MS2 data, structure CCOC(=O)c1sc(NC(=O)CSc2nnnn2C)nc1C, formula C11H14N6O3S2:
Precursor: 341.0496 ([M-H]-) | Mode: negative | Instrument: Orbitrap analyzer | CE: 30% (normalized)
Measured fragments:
# m/z (Th)	intensity	ion
40.006	5
42.009	9
55.030	100
57.975	41	CNS-
115.008	73	C2H3N4S-
138.996	4	C5H3N2OS-
155.003	8	C4H3N4OS-
164.022	7
184.030	51
185.038	21
189.004	19
193.061	13
214.995	5	C7H7N2O2S2-
257.005	24	C9H9N2O3S2-
267.066	13
341.049	7	C11H13N6O3S2-
